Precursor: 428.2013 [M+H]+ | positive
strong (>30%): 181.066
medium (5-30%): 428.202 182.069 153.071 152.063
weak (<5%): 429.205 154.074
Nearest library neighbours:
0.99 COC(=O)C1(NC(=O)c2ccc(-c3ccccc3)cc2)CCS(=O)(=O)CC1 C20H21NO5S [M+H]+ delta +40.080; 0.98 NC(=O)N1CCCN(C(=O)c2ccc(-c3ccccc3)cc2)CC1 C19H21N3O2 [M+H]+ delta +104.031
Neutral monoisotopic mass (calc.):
427.1930
Neutral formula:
C23H29N3O3S
Q: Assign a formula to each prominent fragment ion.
181.066 C13H9O+; 153.071 C12H9+; 152.063 C12H8+
Loss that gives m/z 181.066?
C10H21N3O2S
Structural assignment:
O=C(c1ccc(-c2ccccc2)cc1)N1CCN(S(=O)(=O)N2CCCCCC2)CC1
What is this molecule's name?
1-[(4-{[1,1'-biphenyl]-4-carbonyl}piperazin-1-yl)sulfonyl]azepane
Instrument:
Bruker timsTOF Pro 2
CE:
stepped 20/40/60 eV
CCS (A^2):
210.4
